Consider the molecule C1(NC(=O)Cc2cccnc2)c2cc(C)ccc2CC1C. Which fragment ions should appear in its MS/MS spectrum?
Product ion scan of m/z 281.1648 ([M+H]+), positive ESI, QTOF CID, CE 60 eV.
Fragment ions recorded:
93.0580 999 C6H7N+
105.0705 722 C8H9+
130.0785 516 C10H10+
120.0450 443 C7H6NO+
129.0704 374 C10H9+
92.0501 323 C6H6N+
115.0549 284 C9H7+
145.1018 215 C11H13+
128.0627 210 C10H8+
91.0550 117 C7H7+
117.0706 106 C9H9+
137.0717 97 C7H9N2O+
103.0547 78 C8H7+
143.0868 73 C11H11+
77.0390 70 C6H5+
127.0550 62 C10H7+
79.0547 58
